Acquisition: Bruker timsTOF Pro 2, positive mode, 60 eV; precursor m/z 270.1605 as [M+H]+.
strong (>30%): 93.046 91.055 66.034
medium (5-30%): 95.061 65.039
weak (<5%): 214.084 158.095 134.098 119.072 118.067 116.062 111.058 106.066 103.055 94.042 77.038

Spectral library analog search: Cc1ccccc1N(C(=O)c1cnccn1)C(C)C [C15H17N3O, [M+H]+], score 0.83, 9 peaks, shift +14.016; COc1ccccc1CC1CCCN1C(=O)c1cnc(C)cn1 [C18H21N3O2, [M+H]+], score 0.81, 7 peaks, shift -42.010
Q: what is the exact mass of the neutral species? 269.1528
What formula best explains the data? C16H19N3O
Functional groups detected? amide, benzene ring
Structure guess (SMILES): Cc1cnc(C(=O)N(c2ccccc2C)C(C)C)cn1
Title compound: 5-methyl-N-(2-methylphenyl)-N-(propan-2-yl)pyrazine-2-carboxamide
